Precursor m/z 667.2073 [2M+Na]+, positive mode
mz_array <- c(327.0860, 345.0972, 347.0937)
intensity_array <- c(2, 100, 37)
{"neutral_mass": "322.1084", "formula": "C16H19ClN2O3", "instrument": "Bruker timsTOF Pro 2", "collision_energy": "60 eV", "ccs": "243.2"}
